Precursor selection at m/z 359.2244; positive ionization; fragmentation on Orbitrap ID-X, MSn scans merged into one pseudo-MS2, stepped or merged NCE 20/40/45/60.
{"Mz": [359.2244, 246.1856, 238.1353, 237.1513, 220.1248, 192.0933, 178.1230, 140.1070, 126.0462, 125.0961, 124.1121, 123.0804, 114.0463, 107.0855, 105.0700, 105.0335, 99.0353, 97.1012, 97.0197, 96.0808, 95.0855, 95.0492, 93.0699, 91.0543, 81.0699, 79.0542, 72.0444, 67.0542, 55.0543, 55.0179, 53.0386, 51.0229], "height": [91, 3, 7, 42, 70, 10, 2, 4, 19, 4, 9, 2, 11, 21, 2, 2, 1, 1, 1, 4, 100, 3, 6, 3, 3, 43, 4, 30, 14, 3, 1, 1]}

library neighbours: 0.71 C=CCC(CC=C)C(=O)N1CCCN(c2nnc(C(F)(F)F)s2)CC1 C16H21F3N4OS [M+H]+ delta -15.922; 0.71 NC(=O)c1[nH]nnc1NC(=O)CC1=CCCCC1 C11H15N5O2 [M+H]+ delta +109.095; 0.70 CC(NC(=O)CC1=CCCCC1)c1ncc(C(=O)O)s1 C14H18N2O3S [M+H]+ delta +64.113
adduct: [M+H]+
candidate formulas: C12H29ClF2N8 (-0.1 ppm), C20H27FN4O (+0.7 ppm), C19H32ClFN2O (-4.5 ppm); 18 CHNOPSFCl formulas within 5 ppm
formula: C20H27FN4O
smiles: O=C(NC12CCCC1N(c1cc(F)ncn1)CCC2)C1CC2CCCC21
